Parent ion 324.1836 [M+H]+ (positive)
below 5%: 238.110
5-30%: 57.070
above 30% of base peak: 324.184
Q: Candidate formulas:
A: C17H26ClN3O (-0.4 ppm), C14H29NO5S (-1.0 ppm), C13H27FN3O3P (-3.4 ppm); 9 CHNOPSFCl formulas within 5 ppm
Q: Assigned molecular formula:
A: C17H26ClN3O
Q: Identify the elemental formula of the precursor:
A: C17H27ClN3O+
Q: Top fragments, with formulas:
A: 57.070 C4H9+
Q: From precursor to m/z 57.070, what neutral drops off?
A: C13H18ClN3O
Q: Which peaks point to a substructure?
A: 57.070 = butyl cation
Q: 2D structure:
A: C1CN(CC)CCN1c1c(Cl)cccc1NC(=O)C(C)(C)C
Q: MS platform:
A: Orbitrap ID-X
Q: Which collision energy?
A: NCE 20
